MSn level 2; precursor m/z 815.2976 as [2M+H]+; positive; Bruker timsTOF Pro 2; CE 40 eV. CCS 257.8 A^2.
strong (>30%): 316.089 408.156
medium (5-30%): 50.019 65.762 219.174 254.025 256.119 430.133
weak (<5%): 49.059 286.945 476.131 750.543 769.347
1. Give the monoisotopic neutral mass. 407.1457
2. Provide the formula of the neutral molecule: C20H20F3N3O3
3. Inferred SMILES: CN(Cc1ccccc1)C(=O)N1CCN(C(=O)c2cc(F)c(F)c(O)c2F)CC1
